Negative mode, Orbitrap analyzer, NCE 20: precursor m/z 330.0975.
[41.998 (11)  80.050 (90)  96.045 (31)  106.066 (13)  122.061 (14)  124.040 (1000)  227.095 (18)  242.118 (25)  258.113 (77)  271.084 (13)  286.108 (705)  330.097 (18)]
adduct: [M-H]-
candidate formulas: C18H18FNO2S (+1.7 ppm), C10H14FN7O5 (+2.2 ppm), C17H17NO6 (-2.4 ppm); 29 CHNOPSFCl formulas within 5 ppm
formula: C17H17NO6
smiles: COc1cccc2c1OCC(NC(=O)c1cc(C)c(C(=O)O)o1)C2
